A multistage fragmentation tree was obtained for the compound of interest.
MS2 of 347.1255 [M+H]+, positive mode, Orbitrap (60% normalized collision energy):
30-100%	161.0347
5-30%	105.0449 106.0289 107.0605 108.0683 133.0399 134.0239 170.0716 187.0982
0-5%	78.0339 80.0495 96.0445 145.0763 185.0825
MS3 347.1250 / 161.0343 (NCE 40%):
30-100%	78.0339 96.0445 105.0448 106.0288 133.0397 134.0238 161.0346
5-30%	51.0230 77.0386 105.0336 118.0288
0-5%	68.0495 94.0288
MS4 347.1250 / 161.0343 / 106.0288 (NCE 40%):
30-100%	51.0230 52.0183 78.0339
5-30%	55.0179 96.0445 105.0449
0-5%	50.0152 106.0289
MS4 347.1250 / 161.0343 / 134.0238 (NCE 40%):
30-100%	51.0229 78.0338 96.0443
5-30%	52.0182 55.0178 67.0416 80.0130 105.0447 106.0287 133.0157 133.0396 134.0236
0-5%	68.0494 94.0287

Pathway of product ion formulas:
C18H15N6O2+, minus C10H10N4 gives C8H5N2O2+, minus C2HNO gives C6H4NO+
C18H15N6O2+, minus C10H10N4 gives C8H5N2O2+, minus CHN gives C7H4NO2+
FORMULA	C18H14N6O2
SMILES	O=C(Nc1ccc(Nc2ncccn2)cc1)c1cn[nH]c1-c1ccco1
